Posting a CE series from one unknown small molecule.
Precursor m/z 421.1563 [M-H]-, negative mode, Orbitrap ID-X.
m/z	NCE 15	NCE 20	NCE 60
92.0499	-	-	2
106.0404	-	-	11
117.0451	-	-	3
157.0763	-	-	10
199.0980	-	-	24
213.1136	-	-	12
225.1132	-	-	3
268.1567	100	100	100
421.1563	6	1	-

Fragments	268.1567 C15H18N5-; 213.1136 C12H13N4-; 199.0980 C11H11N4-; 157.0763 C10H9N2-; 106.0404 C5H4N3-
Formula	C22H23ClN6O
Smiles	Cc1cc(Nc2ccccc2)nc(N2CCN(C(=O)Nc3ccc(Cl)cc3)CC2)n1
Name	N-(4-CHLOROPHENYL)-4-[4-METHYL-6-(PHENYLAMINO)PYRIMIDIN-2-YL]PIPERAZINE-1-CARBOXAMIDE
